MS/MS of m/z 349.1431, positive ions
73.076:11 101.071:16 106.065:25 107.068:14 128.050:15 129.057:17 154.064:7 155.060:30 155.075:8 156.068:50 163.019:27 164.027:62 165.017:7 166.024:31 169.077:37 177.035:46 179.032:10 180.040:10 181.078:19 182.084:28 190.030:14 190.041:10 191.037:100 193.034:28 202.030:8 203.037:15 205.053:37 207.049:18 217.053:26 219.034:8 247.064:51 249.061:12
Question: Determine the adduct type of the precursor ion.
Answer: [M+H]+
Question: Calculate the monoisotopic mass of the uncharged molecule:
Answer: 348.1353
Question: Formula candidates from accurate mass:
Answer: C17H21ClN4O2 (+1.5 ppm), C13H27F2O4PS (+6.5 ppm), C14H21FN2O7 (+7.3 ppm); 82 CHNOPSFCl formulas within 10 ppm
Question: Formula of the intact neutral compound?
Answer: C17H21ClN4O2
Question: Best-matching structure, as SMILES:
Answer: CN(CC(N)=O)CC1CN(c2ccnc3cc(Cl)ccc23)CCO1
Question: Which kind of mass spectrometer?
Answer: Bruker timsTOF Pro 2
Question: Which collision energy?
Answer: 60 eV
Question: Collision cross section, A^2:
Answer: 179.6
